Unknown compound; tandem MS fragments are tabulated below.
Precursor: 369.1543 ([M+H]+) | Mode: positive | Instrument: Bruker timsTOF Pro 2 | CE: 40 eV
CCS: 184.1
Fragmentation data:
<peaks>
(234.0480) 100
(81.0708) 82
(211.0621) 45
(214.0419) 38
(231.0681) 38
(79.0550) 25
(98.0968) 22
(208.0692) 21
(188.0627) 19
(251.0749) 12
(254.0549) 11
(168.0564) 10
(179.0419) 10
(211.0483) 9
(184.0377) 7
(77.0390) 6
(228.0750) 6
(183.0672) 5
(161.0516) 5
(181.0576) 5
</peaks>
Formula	C17H19F3N4O2
Smiles	CC1(C)C(O)CC1NC(=O)Nc1cnn(-c2ccccc2)c1C(F)(F)F
